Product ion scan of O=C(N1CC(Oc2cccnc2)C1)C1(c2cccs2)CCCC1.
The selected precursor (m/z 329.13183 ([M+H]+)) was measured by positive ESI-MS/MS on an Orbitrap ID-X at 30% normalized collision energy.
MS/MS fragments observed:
151.05756 100 C9H11S+
329.13235 26 C18H21N2O2S+
96.04426 17 C5H6NO+
134.06000 8 C8H8NO+
56.04937 5 C3H6N+
234.09526 3 C13H16NOS+
177.06613 3 C9H9N2O2+
274.09021 3
